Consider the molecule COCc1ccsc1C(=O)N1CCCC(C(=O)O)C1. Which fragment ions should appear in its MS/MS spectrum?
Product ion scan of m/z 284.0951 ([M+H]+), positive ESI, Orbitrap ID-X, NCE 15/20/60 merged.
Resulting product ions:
252.0691 : 100% "C12H14NO3S+"
125.0052 : 89% "C6H5OS+"
97.0103 : 13% "C5H5S+"
53.0384 : 6% "C4H5+"
284.0962 : 5% "C13H18NO4S+"
155.0160 : 4% "C7H7O2S+"
84.0805 : 2% "C5H10N+"
